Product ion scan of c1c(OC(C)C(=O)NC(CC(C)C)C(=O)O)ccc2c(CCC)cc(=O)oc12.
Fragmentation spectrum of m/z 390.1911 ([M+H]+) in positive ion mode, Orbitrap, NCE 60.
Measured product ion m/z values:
**Big peaks (>30%)** 86.0962 [C5H12N+] 131.0854 [C10H11+] 189.0546 [C11H9O3+] 203.1066 [C13H15O2+] 205.0859 [C12H13O3+] 231.1016 [C14H15O3+]
**Mid-size peaks (5-30%)** 44.0494 [C2H6N+] 56.0493 [C3H6N+] 67.0540 [C5H7+] 69.0333 [C4H5O+] 91.0541 105.0697 112.1120 [C7H14N+] 133.0647 [C9H9O+] 159.0804 [C11H11O+] 161.0597 [C10H9O2+] 163.0388 [C9H7O3+] 175.0389 [C10H7O3+] 175.1118 [C12H15O+] 187.0755 [C12H11O2+]
